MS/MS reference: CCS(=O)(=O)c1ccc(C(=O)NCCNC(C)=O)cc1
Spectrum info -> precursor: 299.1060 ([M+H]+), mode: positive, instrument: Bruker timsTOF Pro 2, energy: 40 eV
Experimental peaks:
strong (>30%): 121.0287 147.0682 197.0273 212.0378 240.0693
medium (5-30%): 85.0761 86.0600 93.0340 163.0633 168.9965
weak (<5%): 104.0256 146.0845
Collision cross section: 175.5
